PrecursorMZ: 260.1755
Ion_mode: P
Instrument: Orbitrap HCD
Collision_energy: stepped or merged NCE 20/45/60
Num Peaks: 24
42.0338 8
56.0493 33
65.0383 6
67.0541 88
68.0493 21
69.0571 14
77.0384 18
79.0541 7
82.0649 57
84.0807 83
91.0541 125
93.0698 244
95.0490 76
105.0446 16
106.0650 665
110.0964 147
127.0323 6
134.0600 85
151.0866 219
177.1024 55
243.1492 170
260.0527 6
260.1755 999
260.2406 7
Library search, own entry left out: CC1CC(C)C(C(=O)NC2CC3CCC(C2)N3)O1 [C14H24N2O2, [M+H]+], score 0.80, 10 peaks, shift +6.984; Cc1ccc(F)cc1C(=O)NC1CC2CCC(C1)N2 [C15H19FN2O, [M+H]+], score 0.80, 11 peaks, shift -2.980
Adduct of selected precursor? [M+H]+
State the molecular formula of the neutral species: C15H21N3O
Q: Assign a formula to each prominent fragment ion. 151.0866 C8H11N2O+; 106.0650 C7H8N+; 93.0698 C7H9+
Identify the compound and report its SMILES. O=C(CCc1ccncc1)NC1CC2CCC(C1)N2
